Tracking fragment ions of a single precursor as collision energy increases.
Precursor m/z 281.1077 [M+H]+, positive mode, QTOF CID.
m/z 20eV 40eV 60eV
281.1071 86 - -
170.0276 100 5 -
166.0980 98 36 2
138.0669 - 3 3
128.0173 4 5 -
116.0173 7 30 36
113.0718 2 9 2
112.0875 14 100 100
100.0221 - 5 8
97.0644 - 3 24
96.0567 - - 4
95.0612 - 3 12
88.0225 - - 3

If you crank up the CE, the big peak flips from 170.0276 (C7H8NO2S+) to 112.0875 (C5H10N3+).
Question: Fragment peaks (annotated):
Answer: 170.0276 C7H8NO2S+; 166.0980 C8H12N3O+; 116.0173 C4H6NOS+; 112.0875 C5H10N3+; 95.0612 C5H7N2+
Question: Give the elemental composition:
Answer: C12H16N4O2S
Question: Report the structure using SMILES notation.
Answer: Cc1cc(NC(=O)CCn2c(C)csc2=O)n(C)n1
Question: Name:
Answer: N-(1,3-dimethyl-1H-pyrazol-5-yl)-3-(4-methyl-2-oxo-2,3-dihydro-1,3-thiazol-3-yl)propanamide
